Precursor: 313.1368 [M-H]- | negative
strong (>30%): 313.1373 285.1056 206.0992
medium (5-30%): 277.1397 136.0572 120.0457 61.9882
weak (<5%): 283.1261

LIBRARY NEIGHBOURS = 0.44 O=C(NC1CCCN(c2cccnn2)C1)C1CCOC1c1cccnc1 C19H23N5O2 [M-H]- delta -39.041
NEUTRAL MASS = 314.1431
FORMULA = C18H19FN2O2
FRAGMENTS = 285.1056 C16H14FN2O2-, 283.1261 C17H16FN2O-, 206.0992 C12H13FNO-, 136.0572 C8H7FN-, 120.0457 C7H6NO-
GROUPS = amide, benzene ring, pyridine, aryl fluoride
SMILES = Cc1ccc(CNC(=O)C2CCOC2c2ccncc2)cc1F
INSTRUMENT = Orbitrap ID-X
COLLISION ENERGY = NCE 20%
